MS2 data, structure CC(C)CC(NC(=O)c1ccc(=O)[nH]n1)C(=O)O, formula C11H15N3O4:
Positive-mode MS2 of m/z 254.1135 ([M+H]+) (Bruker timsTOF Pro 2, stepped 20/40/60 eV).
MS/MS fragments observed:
67.0286: 0.085, 86.0964: 0.039, 95.0242: 0.217, 114.0907: 0.036, 123.0196: 0.386, 140.0442: 0.139, 152.0452: 0.167, 152.0495: 0.043, 166.0604: 0.046, 190.0987: 0.049, 208.1086: 1.000
CCS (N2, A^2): 160.8
